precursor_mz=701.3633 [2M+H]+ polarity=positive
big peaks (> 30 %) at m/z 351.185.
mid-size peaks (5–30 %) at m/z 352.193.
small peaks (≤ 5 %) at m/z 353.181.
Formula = C17H26N4O2S
Fragments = 351.185 C17H27N4O2S+
Groups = amide; urea; piperidine; thiazole
Smiles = Cc1nc(C(=O)N2CCC(NC(=O)NC3CCCCC3)CC2)cs1
Instrument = Bruker timsTOF Pro 2
Collision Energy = 20 eV
Ccs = 267.6
